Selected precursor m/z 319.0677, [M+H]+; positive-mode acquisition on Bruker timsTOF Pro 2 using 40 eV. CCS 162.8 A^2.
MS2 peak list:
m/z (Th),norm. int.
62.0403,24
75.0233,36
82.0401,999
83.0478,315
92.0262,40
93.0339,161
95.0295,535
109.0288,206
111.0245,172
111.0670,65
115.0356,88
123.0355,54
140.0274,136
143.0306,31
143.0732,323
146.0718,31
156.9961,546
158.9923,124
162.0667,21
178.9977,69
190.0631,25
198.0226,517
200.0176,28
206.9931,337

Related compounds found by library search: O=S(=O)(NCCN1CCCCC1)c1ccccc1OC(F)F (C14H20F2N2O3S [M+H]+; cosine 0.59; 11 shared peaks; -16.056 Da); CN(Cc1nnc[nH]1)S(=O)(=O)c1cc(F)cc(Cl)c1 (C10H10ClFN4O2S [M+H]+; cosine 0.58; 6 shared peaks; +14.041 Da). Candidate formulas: C12H18Cl2F2O3 (+1.0 ppm), C11H12F2N4O3S (+1.9 ppm), C10H17ClF2N2O3S (-3.8 ppm); 80 CHNOPSFCl formulas within 10 ppm. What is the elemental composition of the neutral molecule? C11H12F2N4O3S. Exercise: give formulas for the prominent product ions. 206.9931 C7H5F2O3S+, 198.0226 C8H8NO3S+, 156.9961 C6H5O3S+, 95.0295 C6H4F+, 82.0401 C3H4N3+. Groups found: sulfonamide; benzene ring. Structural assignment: CN(Cc1nnc[nH]1)S(=O)(=O)c1ccccc1OC(F)F.
